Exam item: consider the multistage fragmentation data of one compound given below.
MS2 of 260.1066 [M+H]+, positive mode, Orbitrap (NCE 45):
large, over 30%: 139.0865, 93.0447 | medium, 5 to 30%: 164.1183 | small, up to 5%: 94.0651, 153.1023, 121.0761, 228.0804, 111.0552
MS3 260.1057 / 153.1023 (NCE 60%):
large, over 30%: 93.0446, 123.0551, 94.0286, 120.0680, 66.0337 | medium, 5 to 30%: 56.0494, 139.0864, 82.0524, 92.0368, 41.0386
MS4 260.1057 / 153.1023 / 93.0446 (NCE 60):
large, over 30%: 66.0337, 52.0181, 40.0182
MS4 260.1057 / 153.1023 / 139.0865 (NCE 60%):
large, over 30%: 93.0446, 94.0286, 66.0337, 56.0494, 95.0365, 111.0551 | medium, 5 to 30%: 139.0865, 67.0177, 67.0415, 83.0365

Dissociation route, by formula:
C10H18N3O3S+, minus C2H5NO2S gives C8H13N2O+, minus C3H8O gives C5H5N2+
C10H18N3O3S+, minus C2H5NO2S gives C8H13N2O+, minus CH2 gives C7H11N2O+
Question: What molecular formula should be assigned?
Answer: C10H17N3O3S
Question: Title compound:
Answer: N-ethyl-4-[(2-methoxyethyl)amino]pyridine-2-sulfonamide
Question: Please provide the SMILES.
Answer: CCNS(=O)(=O)c1cc(NCCOC)ccn1
